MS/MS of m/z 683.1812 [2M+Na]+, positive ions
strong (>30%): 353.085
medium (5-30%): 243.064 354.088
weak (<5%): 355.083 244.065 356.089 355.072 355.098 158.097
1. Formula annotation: C16H15FN4OS
2. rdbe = 11
3. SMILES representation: Cc1nc(C(=O)NC(C)c2cccs2)nn1-c1ccc(F)cc1
4. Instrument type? Bruker timsTOF Pro 2
5. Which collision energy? 60 eV
6. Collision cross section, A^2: 268.0
